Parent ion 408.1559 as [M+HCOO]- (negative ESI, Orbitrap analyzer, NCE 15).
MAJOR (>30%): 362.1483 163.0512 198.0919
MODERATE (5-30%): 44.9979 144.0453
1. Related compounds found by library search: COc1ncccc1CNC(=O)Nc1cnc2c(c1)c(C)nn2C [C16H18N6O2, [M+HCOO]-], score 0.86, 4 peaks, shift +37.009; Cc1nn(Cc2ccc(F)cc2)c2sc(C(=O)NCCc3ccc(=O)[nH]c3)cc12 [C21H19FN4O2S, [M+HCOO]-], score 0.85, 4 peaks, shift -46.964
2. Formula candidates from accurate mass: C12H27ClFN3O6 (+1.3 ppm), C21H21N3O3 (-1.6 ppm), C15H26ClF4NO2 (-3.1 ppm); 33 CHNOPSFCl formulas within 5 ppm
3. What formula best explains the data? C21H21N3O3
4. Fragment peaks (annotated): 198.0919 C13H12NO-, 163.0512 C8H7N2O2-, 144.0453 C9H6NO-
5. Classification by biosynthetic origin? Alkaloids > Anthranilic acid alkaloids > Benzodiazepine alkaloids
6. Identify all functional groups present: lactam, ketone, aniline nitrogen, benzene ring, piperazine
7. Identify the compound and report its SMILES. CC1(C)C=CN2C(=O)C3=CCCN3C(=O)C2CC12Nc1ccccc1C2=O
8. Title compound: Austamide
9. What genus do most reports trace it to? Aspergillus
